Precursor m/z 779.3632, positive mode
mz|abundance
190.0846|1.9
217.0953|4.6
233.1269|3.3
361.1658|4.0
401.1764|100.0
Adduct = [2M+Na]+
Neutral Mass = 378.1867
Formula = C19H24F2N4O2
Rdbe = 9
Instrument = Bruker timsTOF Pro 2
Collision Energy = 20/40/60 eV combined
Ccs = 263.6
